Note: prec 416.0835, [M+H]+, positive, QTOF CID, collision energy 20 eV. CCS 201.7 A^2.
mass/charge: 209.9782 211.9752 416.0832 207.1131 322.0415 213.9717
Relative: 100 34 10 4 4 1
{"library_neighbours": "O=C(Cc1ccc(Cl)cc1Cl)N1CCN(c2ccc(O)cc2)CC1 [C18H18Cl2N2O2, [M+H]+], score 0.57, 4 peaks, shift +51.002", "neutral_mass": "415.0757", "formula": "C20H18ClN3O3S", "fragments": "322.0415 C14H13ClN3O2S+; 209.9782 C9H5ClNOS+; 207.1131 C11H15N2O2+", "groups": "amide, carbamate, benzene ring, piperazine, thiophene, aryl chloride", "smiles": "O=C(Oc1ccccc1)N1CCN(C(=O)c2c[nH]cc2-c2ccc(Cl)s2)CC1"}
